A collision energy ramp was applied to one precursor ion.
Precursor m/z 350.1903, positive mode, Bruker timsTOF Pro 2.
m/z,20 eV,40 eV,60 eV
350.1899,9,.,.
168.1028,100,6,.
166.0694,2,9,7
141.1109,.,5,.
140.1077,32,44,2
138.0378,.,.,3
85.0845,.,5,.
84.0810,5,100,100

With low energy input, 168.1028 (C9H14NO2+) is the prominent product ion; with high energy input, 84.0810 (C5H10N+) is.
ADDUCT: [M+H]+
FORMULA: C18H27N3O2S
NAME: 1-propanoyl-N-[1-(4,5,6,7-tetrahydro-1,3-benzothiazol-2-yl)ethyl]piperidine-2-carboxamide
SMILES: CCC(=O)N1CCCCC1C(=O)NC(C)c1nc2c(s1)CCCC2
